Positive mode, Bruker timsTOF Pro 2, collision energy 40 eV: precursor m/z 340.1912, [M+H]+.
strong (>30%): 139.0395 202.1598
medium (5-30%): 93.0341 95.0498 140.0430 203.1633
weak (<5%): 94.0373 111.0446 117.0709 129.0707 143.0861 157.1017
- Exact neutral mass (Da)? 339.1834
- Precursor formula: C21H26NO3+
- Which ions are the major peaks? 202.1598 C14H20N+; 139.0395 C7H7O3+; 95.0498 C6H7O+; 93.0341 C6H5O+
- Annotate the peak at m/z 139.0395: C7H7O3+
- Precursor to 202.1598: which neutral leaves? C7H6O3
- Elemental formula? C21H25NO3
- Equivalents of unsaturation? 10
- Which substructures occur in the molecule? carboxylic acid; tertiary amine; benzene ring; piperidine; furan
- Give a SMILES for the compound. CC(c1ccc(C(=O)O)o1)N1CCC2(CCc3ccccc3C2)CC1
